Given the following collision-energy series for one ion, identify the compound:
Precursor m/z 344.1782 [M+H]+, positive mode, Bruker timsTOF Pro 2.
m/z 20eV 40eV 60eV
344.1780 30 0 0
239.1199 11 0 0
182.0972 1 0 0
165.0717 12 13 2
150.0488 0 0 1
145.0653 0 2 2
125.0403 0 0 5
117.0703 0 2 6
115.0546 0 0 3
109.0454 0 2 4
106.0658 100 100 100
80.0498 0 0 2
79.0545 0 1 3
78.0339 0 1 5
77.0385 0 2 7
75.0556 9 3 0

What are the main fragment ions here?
239.1199 C12H16FN2O2+; 165.0717 C10H10FO+
Based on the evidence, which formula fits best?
C19H22FN3O2
Enter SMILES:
c1cc(CCN(C)C(=O)NC2CCCOc3c(F)cccc32)ccn1
Compound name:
1-(9-fluoro-2,3,4,5-tetrahydro-1-benzoxepin-5-yl)-3-methyl-3-[2-(pyridin-4-yl)ethyl]urea
